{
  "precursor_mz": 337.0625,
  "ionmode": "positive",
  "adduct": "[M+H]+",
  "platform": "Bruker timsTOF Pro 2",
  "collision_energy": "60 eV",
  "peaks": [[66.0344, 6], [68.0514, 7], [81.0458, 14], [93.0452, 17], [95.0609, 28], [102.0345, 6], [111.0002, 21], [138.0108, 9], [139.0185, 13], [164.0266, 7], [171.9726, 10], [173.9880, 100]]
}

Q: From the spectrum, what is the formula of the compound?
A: C15H14Cl2N4O
Q: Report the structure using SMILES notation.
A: O=C1C(NCc2cncnc2)CCN1c1ccc(Cl)cc1Cl
Q: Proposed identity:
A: 1-(2,4-dichlorophenyl)-3-{[(pyrimidin-5-yl)methyl]amino}pyrrolidin-2-one
